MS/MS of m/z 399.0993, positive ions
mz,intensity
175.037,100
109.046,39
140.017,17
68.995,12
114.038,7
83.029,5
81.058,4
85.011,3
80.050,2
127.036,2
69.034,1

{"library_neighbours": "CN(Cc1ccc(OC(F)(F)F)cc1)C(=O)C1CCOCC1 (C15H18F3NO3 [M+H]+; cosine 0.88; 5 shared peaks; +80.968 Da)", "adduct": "[M+H]+", "candidate_formulas": "C18H17F3N2O3S (+2.1 ppm), C12H22N4O7S2 (-2.4 ppm), C22H20FO2PS (+3.7 ppm), C14H23ClF4O4S (-5.4 ppm), C15H13F3N6O4 (-7.6 ppm); 216 CHNOPSFCl formulas within 10 ppm", "formula": "C18H17F3N2O3S", "fragments": "175.037 C8H6F3O+, 68.995 CF3+", "groups": "amide; benzene ring; thiophene; trifluoromethyl", "smiles": "FC(F)(F)Oc1ccc(CNC(=O)c2sc(NC(=O)C3CC3)cc2C)cc1", "instrument": "Bruker timsTOF Pro 2", "collision_energy": "60 eV", "ccs": "197.0"}
